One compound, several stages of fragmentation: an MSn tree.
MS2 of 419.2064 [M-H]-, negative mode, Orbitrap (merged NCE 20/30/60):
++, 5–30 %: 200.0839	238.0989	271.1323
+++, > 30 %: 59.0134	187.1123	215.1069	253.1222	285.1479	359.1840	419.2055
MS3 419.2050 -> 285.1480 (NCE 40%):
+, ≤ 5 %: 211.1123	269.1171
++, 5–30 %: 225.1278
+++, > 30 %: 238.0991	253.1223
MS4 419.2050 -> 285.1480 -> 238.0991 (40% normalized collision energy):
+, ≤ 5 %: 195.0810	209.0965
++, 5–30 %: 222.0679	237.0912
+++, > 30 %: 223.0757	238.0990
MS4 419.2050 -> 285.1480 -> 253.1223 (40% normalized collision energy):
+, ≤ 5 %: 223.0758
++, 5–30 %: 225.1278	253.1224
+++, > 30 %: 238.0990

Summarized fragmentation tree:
C23H31O7- -(C5H10O4)-> C18H21O3- -(C2H7O)-> C16H14O2-
C23H31O7- -(C5H10O4)-> C18H21O3- -(CH4O)-> C17H17O2-
1. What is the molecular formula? C23H32O7
2. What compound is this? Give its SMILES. COC(=O)C1(C)CCC(O)C2(C)c3c(O)cc(C(C)C)cc3C(O)C(OC(C)=O)C12
